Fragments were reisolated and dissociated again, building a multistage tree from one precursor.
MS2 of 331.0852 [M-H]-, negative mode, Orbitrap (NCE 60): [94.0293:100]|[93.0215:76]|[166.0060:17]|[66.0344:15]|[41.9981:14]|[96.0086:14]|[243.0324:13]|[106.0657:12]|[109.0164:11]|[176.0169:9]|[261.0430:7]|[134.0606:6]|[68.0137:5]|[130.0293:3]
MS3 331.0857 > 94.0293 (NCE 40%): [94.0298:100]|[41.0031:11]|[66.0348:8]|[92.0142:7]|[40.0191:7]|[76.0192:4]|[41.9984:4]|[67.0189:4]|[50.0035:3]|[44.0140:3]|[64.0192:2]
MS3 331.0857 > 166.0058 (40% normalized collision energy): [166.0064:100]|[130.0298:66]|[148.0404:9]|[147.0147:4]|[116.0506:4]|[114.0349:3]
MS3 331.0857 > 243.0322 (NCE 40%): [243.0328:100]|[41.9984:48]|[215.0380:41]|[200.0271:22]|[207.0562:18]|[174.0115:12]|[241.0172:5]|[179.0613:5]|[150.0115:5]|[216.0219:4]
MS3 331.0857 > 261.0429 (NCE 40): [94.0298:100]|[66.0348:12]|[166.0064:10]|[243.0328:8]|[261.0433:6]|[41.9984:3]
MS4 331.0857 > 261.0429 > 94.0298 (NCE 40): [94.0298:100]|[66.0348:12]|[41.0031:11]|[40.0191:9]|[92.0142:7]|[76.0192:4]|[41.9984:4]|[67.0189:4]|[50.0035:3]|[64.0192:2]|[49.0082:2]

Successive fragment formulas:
C17H16ClN2O3- -(C12H12ClNO2)-> C5H4NO-
C17H16ClN2O3- -(C9H11NO2)-> C8H5ClNO-
C17H16ClN2O3- -(C4H8O2)-> C13H8ClN2O-
C17H16ClN2O3- -(C4H6O)-> C13H10ClN2O2- -(C8H6ClNO)-> C5H4NO-
Q: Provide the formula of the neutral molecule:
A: C17H17ClN2O3
Q: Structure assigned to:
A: N-(5-chloro-2-methylphenyl)-2-(oxolan-3-yloxy)pyridine-4-carboxamide
Q: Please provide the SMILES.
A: Cc1ccc(Cl)cc1NC(=O)c1ccnc(OC2CCOC2)c1
